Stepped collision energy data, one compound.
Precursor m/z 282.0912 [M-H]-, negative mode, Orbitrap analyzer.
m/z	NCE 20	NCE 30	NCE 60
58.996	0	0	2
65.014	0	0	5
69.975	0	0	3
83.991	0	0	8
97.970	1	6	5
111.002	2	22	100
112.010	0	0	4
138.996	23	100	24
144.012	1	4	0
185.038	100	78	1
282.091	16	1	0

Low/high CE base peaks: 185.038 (C7H9N2O2S-) / 111.002 (C4H3N2S-).
Neutral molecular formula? C12H17N3O3S. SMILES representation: CCOC(=O)c1sc(NC(=O)NCC2CC2)nc1C.
